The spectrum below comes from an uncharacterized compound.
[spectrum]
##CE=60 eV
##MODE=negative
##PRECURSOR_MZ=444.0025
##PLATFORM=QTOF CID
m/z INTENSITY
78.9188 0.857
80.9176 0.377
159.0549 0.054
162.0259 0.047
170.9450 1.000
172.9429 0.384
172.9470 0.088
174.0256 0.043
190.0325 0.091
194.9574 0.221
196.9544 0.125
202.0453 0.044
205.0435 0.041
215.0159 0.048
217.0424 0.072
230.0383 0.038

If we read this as [M-H]-, the neutral should be 444.0025 + 1.0073 = 445.0098 Da.
The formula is C19H16BrN3O3S (+0.5 ppm, RDBE 13).
Fragment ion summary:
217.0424 C11H9N2OS-, loss of C8H6BrNO2
202.0453 C10H8N3S-, loss of C9H7BrO3
174.0256 C9H6N2S-, loss of C10H9BrNO3
170.9450 C6H4BrO-, loss of C13H11N3O2S
78.9188 Br-, loss of C19H15N3O3S; bromide
Assign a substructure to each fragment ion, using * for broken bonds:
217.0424 *c1nc(-c2ccc(NC(C)=O)cc2)cs1
170.9450 *Oc1ccc(Br)cc1
Structure: CC(=O)Nc1ccc(-c2csc(NC(=O)COc3ccc(Br)cc3)n2)cc1 (C19H16BrN3O3S).
